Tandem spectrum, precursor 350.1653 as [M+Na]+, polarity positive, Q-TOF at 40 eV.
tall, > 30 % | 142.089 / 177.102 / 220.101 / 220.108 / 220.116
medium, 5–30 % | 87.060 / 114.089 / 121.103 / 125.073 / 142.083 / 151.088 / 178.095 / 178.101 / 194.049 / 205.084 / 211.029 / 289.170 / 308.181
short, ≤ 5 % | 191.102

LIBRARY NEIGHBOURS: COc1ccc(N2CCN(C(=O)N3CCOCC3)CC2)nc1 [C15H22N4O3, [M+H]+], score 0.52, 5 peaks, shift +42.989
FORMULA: C16H23F2N3O2
PRECURSOR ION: C16H23F2N3NaO2+
SMILES: CC(C)(C(=O)N1CCN(c2ccc(OC)cn2)CC1)C(C)(F)F
